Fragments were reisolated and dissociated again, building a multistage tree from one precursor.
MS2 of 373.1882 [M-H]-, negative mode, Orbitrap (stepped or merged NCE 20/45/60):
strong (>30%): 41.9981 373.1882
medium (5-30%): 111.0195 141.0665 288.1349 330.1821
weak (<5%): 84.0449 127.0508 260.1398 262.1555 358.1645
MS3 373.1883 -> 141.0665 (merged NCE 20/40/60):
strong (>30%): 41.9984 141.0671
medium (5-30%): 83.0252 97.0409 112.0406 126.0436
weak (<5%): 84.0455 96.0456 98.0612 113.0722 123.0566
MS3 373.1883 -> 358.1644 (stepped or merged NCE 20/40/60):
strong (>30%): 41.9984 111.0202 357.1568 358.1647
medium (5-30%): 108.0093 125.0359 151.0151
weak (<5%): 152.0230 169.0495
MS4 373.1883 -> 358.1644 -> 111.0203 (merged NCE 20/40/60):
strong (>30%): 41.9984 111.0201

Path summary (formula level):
C19H25N4O4- -(C13H16N2O2)-> C6H9N2O2-
C19H25N4O4- -(CH3)-> C18H22N4O4- -(C14H19N2O2)-> C4H3N2O2-
Which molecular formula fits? C19H26N4O4. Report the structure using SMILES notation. COc1ccccc1N1CCC(NC(=O)CN2C(=O)NC(C)(C)C2=O)CC1.
